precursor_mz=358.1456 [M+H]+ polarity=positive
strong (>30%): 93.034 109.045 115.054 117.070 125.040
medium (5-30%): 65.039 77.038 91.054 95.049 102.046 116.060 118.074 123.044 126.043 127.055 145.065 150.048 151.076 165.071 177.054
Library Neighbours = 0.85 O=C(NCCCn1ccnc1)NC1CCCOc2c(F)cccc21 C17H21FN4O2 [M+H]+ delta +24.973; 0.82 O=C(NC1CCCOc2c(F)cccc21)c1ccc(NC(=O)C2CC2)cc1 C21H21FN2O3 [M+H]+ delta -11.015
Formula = C20H20FNO4
Diagnostic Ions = 109.045 = fluorobenzyl, 91.054 = benzyl/tropylium, 77.038 = phenyl
Smiles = O=C(NC1CCCOc2c(F)cccc21)c1ccc2c(c1)OCCCO2
Instrument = Bruker timsTOF Pro 2
Collision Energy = 60 eV
Ccs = 186.0
